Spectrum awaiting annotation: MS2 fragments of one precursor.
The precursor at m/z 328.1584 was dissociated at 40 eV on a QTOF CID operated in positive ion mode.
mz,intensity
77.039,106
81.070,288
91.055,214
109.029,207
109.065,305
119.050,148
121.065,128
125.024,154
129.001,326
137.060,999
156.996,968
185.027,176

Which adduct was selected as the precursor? [M+H]+. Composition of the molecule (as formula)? C16H25NO4S. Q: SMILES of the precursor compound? CCOc1ccc(OCC)c(S(=O)(=O)NC2CCCCC2)c1.
